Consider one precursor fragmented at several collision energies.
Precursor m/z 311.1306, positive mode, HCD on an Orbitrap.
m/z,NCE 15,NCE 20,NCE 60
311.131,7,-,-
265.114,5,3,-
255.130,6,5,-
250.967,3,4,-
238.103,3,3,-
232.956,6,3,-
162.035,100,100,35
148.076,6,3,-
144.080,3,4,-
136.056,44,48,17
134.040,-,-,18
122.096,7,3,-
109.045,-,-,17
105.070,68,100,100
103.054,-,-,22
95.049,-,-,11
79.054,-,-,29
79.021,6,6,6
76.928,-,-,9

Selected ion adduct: [M+H]+. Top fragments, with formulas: 109.045 C7H6F+, 105.070 C8H9+, 103.054 C8H7+, 79.054 C6H7+. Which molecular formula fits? C17H15FN4O. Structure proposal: O=C(NCCc1ccccc1)c1cn(-c2cccc(F)c2)nn1.
